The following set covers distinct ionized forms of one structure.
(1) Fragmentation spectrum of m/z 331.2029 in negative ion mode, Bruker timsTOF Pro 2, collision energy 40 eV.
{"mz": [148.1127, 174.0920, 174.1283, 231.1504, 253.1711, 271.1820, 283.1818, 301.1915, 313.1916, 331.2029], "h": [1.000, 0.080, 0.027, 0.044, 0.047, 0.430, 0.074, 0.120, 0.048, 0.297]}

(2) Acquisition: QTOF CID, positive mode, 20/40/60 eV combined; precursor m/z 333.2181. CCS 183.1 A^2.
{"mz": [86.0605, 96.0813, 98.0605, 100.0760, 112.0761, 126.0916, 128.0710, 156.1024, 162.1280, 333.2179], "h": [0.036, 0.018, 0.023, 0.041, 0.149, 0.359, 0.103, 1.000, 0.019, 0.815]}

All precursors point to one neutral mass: 332.2102 from 331.2029 as [M-H]-, 332.2108 from 333.2181 as [M+H]+.
{"formula": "C19H28N2O3", "fragments": "from the [M-H]- precursor, 301.1915 C18H25N2O2-, 283.1818 C18H23N2O-, 271.1820 C17H23N2O-, 174.0920 C11H12NO-, 148.1127 C10H14N-", "smiles": "Cc1cccc(C(C)C)c1NC(=O)CN1CCOC2COCCC21"}
